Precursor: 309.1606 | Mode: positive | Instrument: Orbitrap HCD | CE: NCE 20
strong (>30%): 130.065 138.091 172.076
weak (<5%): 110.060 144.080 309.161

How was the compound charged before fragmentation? [M+H]+. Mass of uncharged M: 308.1525. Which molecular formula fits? C19H20N2O2. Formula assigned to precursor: C19H21N2O2+. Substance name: N-(2-ETHOXYPHENYL)-3-(1H-INDOL-4-YL)PROPANAMIDE. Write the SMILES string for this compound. CCOc1ccccc1NC(=O)CCc1cccc2[nH]ccc12.
